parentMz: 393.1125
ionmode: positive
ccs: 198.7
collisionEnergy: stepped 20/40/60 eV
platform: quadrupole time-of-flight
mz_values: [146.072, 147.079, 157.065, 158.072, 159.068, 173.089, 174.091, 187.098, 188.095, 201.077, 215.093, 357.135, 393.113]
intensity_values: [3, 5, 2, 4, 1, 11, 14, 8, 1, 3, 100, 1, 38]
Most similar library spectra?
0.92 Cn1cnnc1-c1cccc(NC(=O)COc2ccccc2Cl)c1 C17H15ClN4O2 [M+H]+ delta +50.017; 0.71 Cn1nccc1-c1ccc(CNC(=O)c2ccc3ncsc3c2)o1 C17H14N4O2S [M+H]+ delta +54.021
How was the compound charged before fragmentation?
[M+H]+
Candidate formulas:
C21H17ClN4O2 (+3.1 ppm), C20H17N4O3P (+3.6 ppm), C9H23ClFN8O2PS (-5.8 ppm), C14H14ClFN10O (+7.0 ppm); 177 CHNOPSFCl formulas within 10 ppm
Determine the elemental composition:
C21H17ClN4O2
What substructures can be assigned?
amide, benzene ring, aryl chloride
Annotated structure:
Cn1cnnc1-c1cccc(NC(=O)COc2ccc(Cl)c3ccccc23)c1
What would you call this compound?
2-[(4-chloronaphthalen-1-yl)oxy]-N-[3-(4-methyl-4H-1,2,4-triazol-3-yl)phenyl]acetamide
